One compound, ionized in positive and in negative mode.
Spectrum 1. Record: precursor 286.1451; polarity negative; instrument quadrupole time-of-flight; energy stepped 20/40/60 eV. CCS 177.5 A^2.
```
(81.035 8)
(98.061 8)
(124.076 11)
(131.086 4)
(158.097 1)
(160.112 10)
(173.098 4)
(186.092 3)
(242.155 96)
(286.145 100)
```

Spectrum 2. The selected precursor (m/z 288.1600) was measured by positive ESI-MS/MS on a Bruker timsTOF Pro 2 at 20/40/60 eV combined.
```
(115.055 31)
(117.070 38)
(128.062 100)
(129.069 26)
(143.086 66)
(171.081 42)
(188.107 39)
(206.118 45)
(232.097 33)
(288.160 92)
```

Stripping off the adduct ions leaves 287.1524 from 286.1451 as [M-H]-; 287.1527 from 288.1600 as [M+H]+.
Question: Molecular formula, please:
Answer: C17H21NO3
Question: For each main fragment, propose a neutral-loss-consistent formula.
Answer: from the [M-H]- precursor, 242.155 C16H20NO-, 160.112 C11H14N-, 124.076 C7H10NO-, 98.061 C5H8NO-, 81.035 C5H5O-
Question: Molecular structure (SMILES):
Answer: O=C(O)c1ccccc1C1CCN(C(=O)CC2CC2)CC1
Question: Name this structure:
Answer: 2-[1-(2-cyclopropylacetyl)piperidin-4-yl]benzoic acid
